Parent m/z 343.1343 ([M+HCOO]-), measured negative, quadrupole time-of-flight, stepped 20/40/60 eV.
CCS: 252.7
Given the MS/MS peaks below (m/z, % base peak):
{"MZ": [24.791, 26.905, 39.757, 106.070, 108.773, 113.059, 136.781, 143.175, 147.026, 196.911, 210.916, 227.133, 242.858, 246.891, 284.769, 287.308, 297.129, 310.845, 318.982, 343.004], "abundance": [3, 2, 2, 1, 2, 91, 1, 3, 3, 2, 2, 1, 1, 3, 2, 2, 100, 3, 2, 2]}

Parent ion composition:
C15H23N2O5S-
Major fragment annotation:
297.129 C14H21N2O3S-; 113.059 C6H9O2-
Give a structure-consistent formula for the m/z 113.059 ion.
C6H9O2-
In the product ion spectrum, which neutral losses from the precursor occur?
CH2O2 (formic acid from the adduct) to 297.129
Neutral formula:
C14H22N2O3S
RDB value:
5
Top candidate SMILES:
CC(C)c1ncc(C(=O)NCC2(CO)CCOCC2)s1
Proper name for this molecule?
N-{[4-(hydroxymethyl)oxan-4-yl]methyl}-2-(propan-2-yl)-1,3-thiazole-5-carboxamide
